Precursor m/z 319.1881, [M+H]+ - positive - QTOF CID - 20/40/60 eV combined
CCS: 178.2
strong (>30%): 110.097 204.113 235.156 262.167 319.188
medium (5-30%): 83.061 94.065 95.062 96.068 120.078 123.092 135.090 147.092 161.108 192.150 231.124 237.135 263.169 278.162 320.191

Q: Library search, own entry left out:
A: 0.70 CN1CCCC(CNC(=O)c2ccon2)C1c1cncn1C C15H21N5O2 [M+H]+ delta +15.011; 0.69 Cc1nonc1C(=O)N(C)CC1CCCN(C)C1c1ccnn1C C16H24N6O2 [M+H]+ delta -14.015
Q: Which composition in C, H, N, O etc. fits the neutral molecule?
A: C15H22N6O2
Q: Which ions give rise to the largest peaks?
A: 262.167 C13H20N5O+; 235.156 C12H19N4O+; 110.097 C7H12N+
Q: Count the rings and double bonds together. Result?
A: 8
Q: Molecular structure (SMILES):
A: Cc1nonc1C(=O)NCC1CCCN(C)C1c1cncn1C
